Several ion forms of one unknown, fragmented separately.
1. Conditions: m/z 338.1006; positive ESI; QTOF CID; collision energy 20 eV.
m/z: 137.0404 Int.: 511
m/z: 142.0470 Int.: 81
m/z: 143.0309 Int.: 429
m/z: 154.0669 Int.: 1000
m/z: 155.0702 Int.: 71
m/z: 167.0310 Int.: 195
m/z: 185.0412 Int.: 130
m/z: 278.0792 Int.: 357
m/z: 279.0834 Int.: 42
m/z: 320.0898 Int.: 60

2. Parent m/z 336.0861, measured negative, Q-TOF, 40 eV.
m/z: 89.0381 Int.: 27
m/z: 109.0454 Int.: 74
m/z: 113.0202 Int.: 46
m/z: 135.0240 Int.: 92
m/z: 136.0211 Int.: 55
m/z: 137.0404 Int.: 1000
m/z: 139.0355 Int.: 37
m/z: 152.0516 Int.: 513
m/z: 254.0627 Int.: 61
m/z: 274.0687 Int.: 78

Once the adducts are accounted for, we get 337.0933 from 338.1006 as [M+H]+, 337.0934 from 336.0861 as [M-H]-.
Question: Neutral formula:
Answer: C17H14F3NO3
Question: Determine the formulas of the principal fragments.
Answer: from the [M+H]+ precursor, 320.0898 C17H13F3NO2+, 278.0792 C15H11F3NO+, 185.0412 C9H7F2O2+
Question: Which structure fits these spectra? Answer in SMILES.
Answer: Cc1cc(F)cc(C(=O)NC(CC(=O)O)c2ccc(F)cc2F)c1
